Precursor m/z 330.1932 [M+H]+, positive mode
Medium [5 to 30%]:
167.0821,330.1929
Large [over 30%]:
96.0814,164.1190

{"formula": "C17H23N5O2", "fragments": "167.0821 C8H11N2O2+; 164.1190 C9H14N3+; 96.0814 C6H10N+", "smiles": "CC(=O)NCc1cc(OC2CCN(CCn3cccn3)C2)ccn1", "instrument": "Bruker timsTOF Pro 2", "collision_energy": "20 eV", "ccs": "172.0"}
